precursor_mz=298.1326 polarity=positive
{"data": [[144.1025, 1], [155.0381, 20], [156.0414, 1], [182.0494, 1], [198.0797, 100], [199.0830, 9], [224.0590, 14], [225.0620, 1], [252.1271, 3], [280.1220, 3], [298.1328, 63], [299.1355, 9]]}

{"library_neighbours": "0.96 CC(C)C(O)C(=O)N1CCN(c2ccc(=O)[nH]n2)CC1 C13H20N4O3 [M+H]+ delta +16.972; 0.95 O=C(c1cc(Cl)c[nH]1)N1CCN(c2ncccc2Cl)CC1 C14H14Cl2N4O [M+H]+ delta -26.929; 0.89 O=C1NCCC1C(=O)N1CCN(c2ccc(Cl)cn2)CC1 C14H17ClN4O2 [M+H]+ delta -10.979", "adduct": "[M+H]+", "neutral_mass": "297.1244", "candidate_formulas": "C9H17F2N5O4 (+1.6 ppm), C14H20ClN3O2 (+3.1 ppm), C9H20FN5O3S (-5.9 ppm), C7H14F3N9O (-6.8 ppm), C9H17F6N3O (-7.6 ppm); 28 CHNOPSFCl formulas within 10 ppm", "formula": "C14H20ClN3O2", "smiles": "CC(C)C(O)C(=O)N1CCN(c2ncccc2Cl)CC1", "instrument": "Bruker timsTOF Pro 2", "collision_energy": "20 eV", "ccs": "164.0"}
